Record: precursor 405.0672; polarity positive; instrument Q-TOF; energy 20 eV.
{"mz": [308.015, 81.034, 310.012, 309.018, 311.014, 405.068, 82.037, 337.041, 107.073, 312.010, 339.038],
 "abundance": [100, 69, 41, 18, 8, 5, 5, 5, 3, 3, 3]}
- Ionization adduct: [M+H]+
- Which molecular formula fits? C19H17ClN2O4S
- State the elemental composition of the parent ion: C19H18ClN2O4S+
- SMILES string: CN(c1ccccc1)S(=O)(=O)c1ccc(Cl)c(C(=O)NCc2ccco2)c1
- Compound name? 2-chloro-N-[(furan-2-yl)methyl]-5-[methyl(phenyl)sulfamoyl]benzamide
